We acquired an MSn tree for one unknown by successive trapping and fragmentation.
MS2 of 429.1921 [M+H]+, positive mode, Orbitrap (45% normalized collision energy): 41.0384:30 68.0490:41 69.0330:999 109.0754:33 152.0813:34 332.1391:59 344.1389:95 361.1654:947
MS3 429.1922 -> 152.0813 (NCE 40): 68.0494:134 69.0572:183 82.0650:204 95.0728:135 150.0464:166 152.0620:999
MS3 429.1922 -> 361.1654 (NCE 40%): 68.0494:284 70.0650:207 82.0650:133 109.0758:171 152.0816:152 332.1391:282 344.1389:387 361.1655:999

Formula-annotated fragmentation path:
C25H25N4O3+ -(C18H15NO2)-> C7H10N3O+
C25H25N4O3+ -(C4H4O)-> C21H21N4O2+
Q: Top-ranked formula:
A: C25H24N4O3
Q: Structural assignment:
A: O=C(C1CC1)N1CCC(Cc2n[nH]c(=O)n2-c2ccc(-c3ccc4occc4c3)cc2)C1
